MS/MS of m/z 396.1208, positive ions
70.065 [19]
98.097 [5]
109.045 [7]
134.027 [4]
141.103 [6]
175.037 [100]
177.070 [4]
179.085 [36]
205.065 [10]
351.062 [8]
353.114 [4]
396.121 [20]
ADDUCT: [M+H]+
NEUTRAL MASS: 395.1127
CANDIDATE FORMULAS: C19H22ClNO6 (-0.1 ppm), C15H20F3N3O4S (+2.2 ppm), C10H21ClF3N7O2S (+4.3 ppm), C14H23Cl2F4N3O (-4.8 ppm), C11H23F2N3O8S (-9.8 ppm); 154 CHNOPSFCl formulas within 10 ppm
FORMULA: C15H20F3N3O4S
PRECURSOR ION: C15H21F3N3O4S+
FRAGMENTS: 351.062 C13H14F3N2O4S+; 175.037 C8H6F3O+; 134.027 C4H8NO2S+; 70.065 C4H8N+
DIAGNOSTIC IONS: 70.065 = pyrrolinium (proline/pyrrolidine immonium)
NAME: 3-(ethylsulfamoyl)-N-{[4-(trifluoromethoxy)phenyl]methyl}pyrrolidine-1-carboxamide
SMILES: N1(C(=O)NCc2ccc(OC(F)(F)F)cc2)CCC(S(=O)(=O)NCC)C1
INSTRUMENT: Bruker timsTOF Pro 2
COLLISION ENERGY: 20/40/60 eV combined
CCS: 187.6
